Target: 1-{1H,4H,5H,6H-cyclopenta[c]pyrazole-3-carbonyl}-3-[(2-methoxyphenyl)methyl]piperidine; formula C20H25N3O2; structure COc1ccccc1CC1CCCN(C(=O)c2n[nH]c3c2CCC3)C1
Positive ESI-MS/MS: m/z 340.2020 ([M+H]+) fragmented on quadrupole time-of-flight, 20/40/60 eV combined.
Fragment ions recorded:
77.039	4	C6H5+
91.055	4	C7H7+
121.066	7	C8H9O+
135.056	84	C7H7N2O+
206.155	22	C13H20NO+
340.203	100	C20H26N3O2+
